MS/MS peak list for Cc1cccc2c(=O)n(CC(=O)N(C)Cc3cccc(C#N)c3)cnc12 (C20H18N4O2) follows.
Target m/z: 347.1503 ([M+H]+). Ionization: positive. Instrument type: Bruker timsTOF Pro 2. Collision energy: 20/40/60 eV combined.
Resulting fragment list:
347.151 [1000] <C20H19N4O2+>
116.050 [721] <C8H6N+>
201.067 [710] <C11H9N2O2+>
173.072 [613] <C10H9N2O+>
143.061 [306] <C9H7N2+>
161.072 [127] <C9H9N2O+>
89.039 [97] <C7H5+>
159.092 [62] <C10H11N2+>
146.062 [43] <C9H8NO+>
145.077 [40] <C9H9N2+>
187.088 [31] <C11H11N2O+>
118.066 [21] <C8H8N+>
